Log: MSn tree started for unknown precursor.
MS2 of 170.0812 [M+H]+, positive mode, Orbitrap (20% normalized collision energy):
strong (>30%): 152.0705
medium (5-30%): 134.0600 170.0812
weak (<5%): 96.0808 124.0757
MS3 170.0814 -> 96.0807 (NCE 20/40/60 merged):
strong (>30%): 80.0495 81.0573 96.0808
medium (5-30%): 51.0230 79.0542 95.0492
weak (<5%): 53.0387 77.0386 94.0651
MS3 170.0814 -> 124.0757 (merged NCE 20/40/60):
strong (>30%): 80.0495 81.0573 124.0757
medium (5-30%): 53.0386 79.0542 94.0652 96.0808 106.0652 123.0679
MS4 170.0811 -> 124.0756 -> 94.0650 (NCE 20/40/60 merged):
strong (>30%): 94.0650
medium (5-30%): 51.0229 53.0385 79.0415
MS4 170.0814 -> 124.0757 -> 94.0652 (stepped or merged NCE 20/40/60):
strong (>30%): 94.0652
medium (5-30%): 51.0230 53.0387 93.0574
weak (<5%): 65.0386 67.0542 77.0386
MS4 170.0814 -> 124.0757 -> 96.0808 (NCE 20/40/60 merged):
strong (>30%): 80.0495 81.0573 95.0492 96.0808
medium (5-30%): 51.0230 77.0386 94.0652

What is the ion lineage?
C8H12NO3+ -(C2H2O3)-> C6H10N+
C8H12NO3+ -(CH2O2)-> C7H10NO+ -(CH2O)-> C6H8N+
C8H12NO3+ -(CH2O2)-> C7H10NO+ -(CH2O)-> C6H8N+
C8H12NO3+ -(CH2O2)-> C7H10NO+ -(CO)-> C6H10N+
Give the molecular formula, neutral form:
C8H11NO3
Assign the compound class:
Pyridoxines
npclassifier:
Alkaloids > Nicotinic acid alkaloids
What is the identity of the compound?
pyridoxine
SMILES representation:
c1(O)c(C)ncc(CO)c1CO
